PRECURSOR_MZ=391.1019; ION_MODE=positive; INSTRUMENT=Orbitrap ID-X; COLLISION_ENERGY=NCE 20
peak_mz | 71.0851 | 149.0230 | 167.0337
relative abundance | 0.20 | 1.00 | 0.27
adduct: [M+H-H2O]+
neutral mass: 408.1052
formula: C20H19ClF2N2O3
precursor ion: C20H18ClF2N2O2+
